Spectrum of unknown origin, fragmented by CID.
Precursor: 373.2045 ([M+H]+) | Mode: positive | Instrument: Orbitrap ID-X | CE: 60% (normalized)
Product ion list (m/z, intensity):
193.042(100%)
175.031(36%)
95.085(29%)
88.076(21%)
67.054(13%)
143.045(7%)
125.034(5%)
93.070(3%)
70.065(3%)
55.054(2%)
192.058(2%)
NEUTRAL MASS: 372.1973
FORMULA: C17H26F2N4O3
RDBE: 6
SMILES: Cn1nc(C(=O)NCC2(N3CCOCC3)CCCCC2)cc1OC(F)F
